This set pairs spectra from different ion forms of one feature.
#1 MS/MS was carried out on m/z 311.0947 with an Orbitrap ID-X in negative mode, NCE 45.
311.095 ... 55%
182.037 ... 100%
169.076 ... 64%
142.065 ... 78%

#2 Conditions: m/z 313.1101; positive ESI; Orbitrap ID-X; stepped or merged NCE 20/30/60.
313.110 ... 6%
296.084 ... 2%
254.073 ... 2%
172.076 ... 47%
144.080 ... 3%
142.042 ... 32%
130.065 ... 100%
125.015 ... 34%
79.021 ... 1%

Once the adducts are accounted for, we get 312.1020 from 311.0947 as [M-H]-; 312.1028 from 313.1101 as [M+H]+.
FORMULA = C18H17ClN2O
FRAGMENTS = from the [M+H]+ precursor, 172.076 C11H10NO+; 142.042 C7H9ClN+; 130.065 C9H8N+; 125.015 C7H6Cl+
SMILES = C(=O)(CCc1ccc2cc[nH]c2c1)NCc1cccc(Cl)c1
NAME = N-[(3-CHLOROPHENYL)METHYL]-3-(1H-INDOL-6-YL)PROPANAMIDE
